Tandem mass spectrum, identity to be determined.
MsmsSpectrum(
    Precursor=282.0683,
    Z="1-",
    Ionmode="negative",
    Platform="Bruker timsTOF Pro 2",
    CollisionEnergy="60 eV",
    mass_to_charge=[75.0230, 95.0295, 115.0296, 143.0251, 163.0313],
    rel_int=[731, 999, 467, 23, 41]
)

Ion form [M-H]-; neutral M computed as 282.0683 + 1.0073 = 283.0756.
Elemental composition C15H10FN3O2 (-0.5 ppm, RDBE 12), picked from 34 formulas within 10 ppm.
Formulas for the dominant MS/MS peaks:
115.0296 C7H3N2-, loss of C8H6FNO2
95.0295 C6H4F-, loss of C9H5N3O2
75.0230 C6H3-, loss of C9H6FN3O2
These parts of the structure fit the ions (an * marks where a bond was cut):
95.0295 *c1ccccc1F
75.0230 *c1ccccc1
Annotation: O=C(Nc1nonc1-c1ccccc1)c1ccccc1F, C15H10FN3O2
